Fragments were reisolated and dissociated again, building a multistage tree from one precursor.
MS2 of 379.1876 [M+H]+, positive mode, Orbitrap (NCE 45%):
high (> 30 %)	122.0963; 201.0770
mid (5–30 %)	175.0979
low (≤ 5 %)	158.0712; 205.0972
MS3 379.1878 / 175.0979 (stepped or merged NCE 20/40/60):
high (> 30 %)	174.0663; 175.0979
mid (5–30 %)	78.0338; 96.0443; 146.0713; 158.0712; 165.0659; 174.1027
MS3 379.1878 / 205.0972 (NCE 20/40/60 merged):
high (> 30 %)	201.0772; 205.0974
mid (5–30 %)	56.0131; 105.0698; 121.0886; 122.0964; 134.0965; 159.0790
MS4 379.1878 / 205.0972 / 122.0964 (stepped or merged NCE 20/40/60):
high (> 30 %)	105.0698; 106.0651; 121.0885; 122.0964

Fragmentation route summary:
C20H23N6O2+, minus C11H12N2O2 gives C9H11N4+
C20H23N6O2+, minus C9H10N4 gives C11H13N2O2+, minus C3HNO2 gives C8H12N+
Determine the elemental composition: C20H22N6O2
Proposed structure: Cc1cccc(C)c1NC(=O)CNC(=O)NCc1ccnc(-n2ccnc2)c1
